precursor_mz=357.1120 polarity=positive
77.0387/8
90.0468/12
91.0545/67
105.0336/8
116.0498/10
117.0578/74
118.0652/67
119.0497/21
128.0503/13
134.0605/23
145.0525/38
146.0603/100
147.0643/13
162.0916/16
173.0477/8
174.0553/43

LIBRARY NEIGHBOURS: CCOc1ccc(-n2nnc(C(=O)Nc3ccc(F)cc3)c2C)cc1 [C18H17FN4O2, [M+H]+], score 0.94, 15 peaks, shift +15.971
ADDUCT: [M+H]+
FORMULA: C18H17ClN4O2
SMILES: CCOc1ccc(-n2nnc(C(=O)Nc3ccccc3Cl)c2C)cc1
INSTRUMENT: Bruker timsTOF Pro 2
COLLISION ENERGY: 60 eV
CCS: 187.7
